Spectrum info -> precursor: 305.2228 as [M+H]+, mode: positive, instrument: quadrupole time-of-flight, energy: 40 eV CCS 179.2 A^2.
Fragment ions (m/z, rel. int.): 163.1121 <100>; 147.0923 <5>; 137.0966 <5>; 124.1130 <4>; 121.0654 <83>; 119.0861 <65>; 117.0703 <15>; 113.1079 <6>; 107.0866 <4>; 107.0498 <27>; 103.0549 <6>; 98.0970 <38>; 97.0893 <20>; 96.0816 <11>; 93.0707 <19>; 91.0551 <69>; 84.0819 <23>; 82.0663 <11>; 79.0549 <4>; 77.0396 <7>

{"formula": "C18H28N2O2", "fragments": "163.1121 C11H15O+, 121.0654 C8H9O+, 91.0551 C7H7+", "rdbe": "6", "groups": "amide; primary amine; benzene ring; piperidine", "name": "1-(4-amino-2-methylpiperidin-1-yl)-2-[3-(propan-2-yl)phenoxy]propan-1-one", "smiles": "c1ccc(OC(C)C(=O)N2CCC(N)CC2C)cc1C(C)C"}
